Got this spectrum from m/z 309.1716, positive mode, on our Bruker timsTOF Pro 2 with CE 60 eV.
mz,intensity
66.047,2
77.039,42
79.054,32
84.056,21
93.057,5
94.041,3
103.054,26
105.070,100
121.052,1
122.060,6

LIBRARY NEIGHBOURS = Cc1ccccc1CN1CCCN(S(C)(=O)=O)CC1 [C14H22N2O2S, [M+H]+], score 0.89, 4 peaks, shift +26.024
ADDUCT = [M+H]+
NEUTRAL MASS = 308.1637
FORMULA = C18H20N4O
SMILES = c1(COc2cccc(NCc3ncnn3C)c2)ccccc1C
